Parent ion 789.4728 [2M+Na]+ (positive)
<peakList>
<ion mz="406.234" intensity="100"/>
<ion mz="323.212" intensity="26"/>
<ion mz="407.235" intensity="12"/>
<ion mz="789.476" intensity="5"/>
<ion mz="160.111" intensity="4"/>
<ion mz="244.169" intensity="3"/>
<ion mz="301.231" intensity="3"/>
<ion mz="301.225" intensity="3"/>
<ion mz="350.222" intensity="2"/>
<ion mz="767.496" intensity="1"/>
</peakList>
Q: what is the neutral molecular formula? C20H29N7O
What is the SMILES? CC1(C(=O)NCC23CCCC2CN(c2ccc4nnnn4n2)C3)CCCCC1
Instrument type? Bruker timsTOF Pro 2
Energy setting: 20/40/60 eV combined
Collision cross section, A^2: 268.8
